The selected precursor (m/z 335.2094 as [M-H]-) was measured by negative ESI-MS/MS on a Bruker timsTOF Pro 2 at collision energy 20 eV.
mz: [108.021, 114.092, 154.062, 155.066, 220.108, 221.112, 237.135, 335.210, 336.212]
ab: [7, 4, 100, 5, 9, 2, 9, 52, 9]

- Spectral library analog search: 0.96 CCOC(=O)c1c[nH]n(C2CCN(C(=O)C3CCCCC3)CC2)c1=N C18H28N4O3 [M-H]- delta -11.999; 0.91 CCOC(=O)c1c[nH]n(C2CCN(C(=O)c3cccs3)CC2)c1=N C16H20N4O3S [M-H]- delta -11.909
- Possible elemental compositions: C17H28N4O3 (+1.6 ppm), C16H32O7 (+5.6 ppm), C12H26F2N8O (-9.2 ppm); 19 CHNOPSFCl formulas within 10 ppm
- Top-ranked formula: C17H28N4O3
- Formula, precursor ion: C17H27N4O3-
- Write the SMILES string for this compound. CCOC(=O)c1cnn(C2CCN(C(=O)CCC(C)C)CC2)c1N
